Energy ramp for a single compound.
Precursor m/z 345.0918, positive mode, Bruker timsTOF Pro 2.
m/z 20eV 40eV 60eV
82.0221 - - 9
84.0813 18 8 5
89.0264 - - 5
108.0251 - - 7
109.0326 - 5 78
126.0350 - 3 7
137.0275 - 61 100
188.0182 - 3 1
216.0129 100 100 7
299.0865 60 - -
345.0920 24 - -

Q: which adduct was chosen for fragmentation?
[M+H]+
Assigned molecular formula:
C14H17FN2O5S
Suggested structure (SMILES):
CC1(C(=O)O)CCCN1C(=O)c1ccc(F)c(NS(C)(=O)=O)c1
Molecule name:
1-(4-fluoro-3-methanesulfonamidobenzoyl)-2-methylpyrrolidine-2-carboxylic acid
